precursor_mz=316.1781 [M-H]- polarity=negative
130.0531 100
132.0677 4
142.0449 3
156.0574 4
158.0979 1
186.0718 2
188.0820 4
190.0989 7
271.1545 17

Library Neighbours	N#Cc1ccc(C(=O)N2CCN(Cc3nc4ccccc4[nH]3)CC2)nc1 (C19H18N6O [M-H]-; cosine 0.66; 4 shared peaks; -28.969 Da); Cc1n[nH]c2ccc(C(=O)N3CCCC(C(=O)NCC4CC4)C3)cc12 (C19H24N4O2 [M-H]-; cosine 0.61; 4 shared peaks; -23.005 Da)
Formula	C16H23N5O2
Fragments	156.0574 C9H6N3-
Groups	amide, tertiary amine, benzene ring, morpholine, pyrazole
Smiles	CN(CC(N)=O)CC1CN(Cc2ccc3cn[nH]c3c2)CCO1
Instrument	Bruker timsTOF Pro 2
Collision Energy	40 eV
Ccs	173.4
